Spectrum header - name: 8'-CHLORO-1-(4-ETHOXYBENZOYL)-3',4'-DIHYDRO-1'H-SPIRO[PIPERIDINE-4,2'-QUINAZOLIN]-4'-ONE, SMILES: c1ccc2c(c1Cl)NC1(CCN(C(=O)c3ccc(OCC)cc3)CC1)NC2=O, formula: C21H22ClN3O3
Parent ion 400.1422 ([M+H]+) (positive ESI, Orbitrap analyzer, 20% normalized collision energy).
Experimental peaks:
149.0595	155	C9H9O2+
154.0052	25	C7H5ClNO+
218.0368	458	C12H9ClNO+
223.0633	38	C11H12ClN2O+
235.0632	999	C12H12ClN2O+
236.0473	36
